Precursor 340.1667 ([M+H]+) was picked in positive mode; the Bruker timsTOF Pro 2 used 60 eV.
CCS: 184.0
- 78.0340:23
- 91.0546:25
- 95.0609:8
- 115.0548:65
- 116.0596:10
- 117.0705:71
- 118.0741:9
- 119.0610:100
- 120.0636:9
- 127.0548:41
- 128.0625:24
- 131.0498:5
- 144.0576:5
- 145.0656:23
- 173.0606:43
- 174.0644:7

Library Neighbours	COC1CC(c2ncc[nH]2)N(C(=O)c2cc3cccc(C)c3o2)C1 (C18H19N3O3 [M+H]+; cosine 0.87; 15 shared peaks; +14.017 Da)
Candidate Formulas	C16H28ClF2NS (-1.4 ppm), C9H22FN9O2S (-2.1 ppm), C19H21N3O3 (+3.3 ppm); 44 CHNOPSFCl formulas within 10 ppm
Formula	C19H21N3O3
Smiles	CCc1c(C(=O)N2CC(OC)CC2c2ncc[nH]2)oc2ccccc12
